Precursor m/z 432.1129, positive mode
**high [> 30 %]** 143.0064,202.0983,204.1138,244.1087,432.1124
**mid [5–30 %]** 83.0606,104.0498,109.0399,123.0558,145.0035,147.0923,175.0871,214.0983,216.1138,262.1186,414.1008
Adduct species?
[M+H]+
Candidate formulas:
C13H26ClN5O5S2 (-1.8 ppm), C21H19ClFN3O4 (+1.9 ppm), C17H29Cl2FNO2PS (+8.9 ppm); 240 CHNOPSFCl formulas within 10 ppm
Chemical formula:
C21H19ClFN3O4
Fragment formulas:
262.1186 C13H16N3O3+, 143.0064 C7H5ClF+, 109.0399 C5H5N2O+
Q: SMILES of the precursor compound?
Cc1c(NC(=O)COC(=O)Cc2c(F)cccc2Cl)c(=O)n(-c2ccccc2)n1C
Which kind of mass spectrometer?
Bruker timsTOF Pro 2
Which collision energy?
stepped 20/40/60 eV
CCS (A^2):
198.8
